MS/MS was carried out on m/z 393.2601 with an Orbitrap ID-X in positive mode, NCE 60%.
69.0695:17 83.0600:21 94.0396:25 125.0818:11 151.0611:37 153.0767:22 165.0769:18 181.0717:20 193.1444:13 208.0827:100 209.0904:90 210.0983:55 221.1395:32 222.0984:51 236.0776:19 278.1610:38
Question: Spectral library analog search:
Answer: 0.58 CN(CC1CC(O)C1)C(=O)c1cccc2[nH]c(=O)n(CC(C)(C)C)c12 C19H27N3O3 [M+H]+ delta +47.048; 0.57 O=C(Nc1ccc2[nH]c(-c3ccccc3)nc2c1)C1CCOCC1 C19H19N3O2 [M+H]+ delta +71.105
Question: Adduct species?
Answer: [M+H]+
Question: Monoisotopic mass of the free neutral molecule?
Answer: 392.2536
Question: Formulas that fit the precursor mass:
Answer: C14H33ClN10O (+0.2 ppm), C18H36N2O7 (+1.5 ppm), C19H32N6O3 (-2.0 ppm), C27H36S (-2.4 ppm), C21H35F3O3 (-2.6 ppm); 18 CHNOPSFCl formulas within 5 ppm
Question: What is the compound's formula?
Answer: C19H32N6O3
Question: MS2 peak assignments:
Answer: 278.1610 C13H20N5O2+, 222.0984 C9H12N5O2+, 210.0983 C8H12N5O2+, 209.0904 C8H11N5O2+, 208.0827 C8H10N5O2+, 181.0717 C7H9N4O2+, 153.0767 C6H9N4O+, 151.0611 C6H7N4O+
Question: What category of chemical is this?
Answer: Organoheterocyclic compounds > Imidazopyrimidines > Purines and purine derivatives
Question: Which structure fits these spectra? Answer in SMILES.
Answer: CC(C)CCNC(=O)Cn1c(NCCC(C)C)nc2c1c(=O)n(C)c(=O)n2C
